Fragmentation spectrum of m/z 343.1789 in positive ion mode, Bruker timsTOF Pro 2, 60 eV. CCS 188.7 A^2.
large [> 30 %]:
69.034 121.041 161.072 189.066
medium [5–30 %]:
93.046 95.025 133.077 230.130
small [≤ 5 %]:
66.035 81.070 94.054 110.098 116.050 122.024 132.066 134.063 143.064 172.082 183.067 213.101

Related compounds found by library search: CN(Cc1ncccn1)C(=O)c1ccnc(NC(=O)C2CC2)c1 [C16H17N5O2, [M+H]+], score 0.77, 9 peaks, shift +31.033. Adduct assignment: [M+H]+. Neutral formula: C18H22N4O3. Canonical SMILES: NC(=O)C1C2CCCC2CN1C(=O)c1ccnc(NC(=O)C2CC2)c1.
